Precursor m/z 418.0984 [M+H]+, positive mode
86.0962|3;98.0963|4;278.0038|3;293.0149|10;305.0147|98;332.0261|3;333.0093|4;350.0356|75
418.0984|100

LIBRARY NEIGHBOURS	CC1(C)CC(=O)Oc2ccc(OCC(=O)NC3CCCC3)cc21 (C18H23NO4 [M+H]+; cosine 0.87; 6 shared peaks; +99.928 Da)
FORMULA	C20H20ClN3O3S
SMILES	O=C(CN1N=C(c2ccccc2)c2cc(Cl)ccc2S1(=O)=O)NC1CCCC1
INSTRUMENT	Orbitrap ID-X
COLLISION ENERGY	20% (normalized)
